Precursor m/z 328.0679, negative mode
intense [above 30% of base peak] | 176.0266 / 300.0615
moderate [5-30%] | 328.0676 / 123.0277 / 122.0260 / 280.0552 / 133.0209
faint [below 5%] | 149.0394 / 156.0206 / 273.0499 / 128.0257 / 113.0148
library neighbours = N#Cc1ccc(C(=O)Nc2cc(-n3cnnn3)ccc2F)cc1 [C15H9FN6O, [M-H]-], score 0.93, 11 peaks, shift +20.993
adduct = [M-H]-
formula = C15H12FN5OS
fragments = 123.0277 C7H7S-
smiles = O=C(Nc1cc(-n2cnnn2)ccc1F)c1sccc1C1CC1
instrument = Bruker timsTOF Pro 2
collision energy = stepped 20/40/60 eV
ccs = 177.0
